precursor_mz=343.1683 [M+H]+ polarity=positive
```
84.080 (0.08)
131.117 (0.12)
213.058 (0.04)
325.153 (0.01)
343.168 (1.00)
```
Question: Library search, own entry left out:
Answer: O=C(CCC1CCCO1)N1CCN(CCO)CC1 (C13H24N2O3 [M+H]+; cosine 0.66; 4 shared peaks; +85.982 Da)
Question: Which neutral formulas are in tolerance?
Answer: C15H28ClFO5 (+0.3 ppm), C16H26N2O4S (-0.9 ppm), C11H27ClN6O2S (+1.6 ppm), C9H20F6N6O (+2.2 ppm), C24H22O2 (-2.8 ppm); 29 CHNOPSFCl formulas within 5 ppm
Question: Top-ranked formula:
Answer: C16H26N2O4S
Question: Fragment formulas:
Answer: 213.058 C10H13O3S+; 131.117 C6H15N2O+; 84.080 C5H10N+
Question: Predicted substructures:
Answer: sulfone; alcohol; methoxy; secondary amine; tertiary amine; benzene ring; pyrrolidine
Question: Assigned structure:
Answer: C(NC(C)c1ccc(S(C)(=O)=O)c(OC)c1)C1(O)CCN(C)C1
Question: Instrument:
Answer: Orbitrap ID-X
Question: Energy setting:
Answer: NCE 15
